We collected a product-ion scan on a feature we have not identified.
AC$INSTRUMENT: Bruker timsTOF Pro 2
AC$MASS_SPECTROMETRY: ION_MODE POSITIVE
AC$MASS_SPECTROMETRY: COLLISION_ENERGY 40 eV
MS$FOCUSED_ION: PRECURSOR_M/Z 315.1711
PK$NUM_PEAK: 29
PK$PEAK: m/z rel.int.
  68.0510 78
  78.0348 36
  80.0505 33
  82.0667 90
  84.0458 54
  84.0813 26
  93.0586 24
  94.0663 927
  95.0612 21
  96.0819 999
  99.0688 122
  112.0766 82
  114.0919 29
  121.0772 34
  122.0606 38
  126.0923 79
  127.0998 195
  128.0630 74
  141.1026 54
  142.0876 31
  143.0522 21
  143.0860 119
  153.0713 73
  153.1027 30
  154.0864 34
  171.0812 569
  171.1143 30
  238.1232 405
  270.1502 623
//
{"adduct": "[M+H]+", "formula": "C18H22N2O3", "smiles": "COC1CC(C(N)=O)N(CCOc2cccc3ccccc23)C1"}
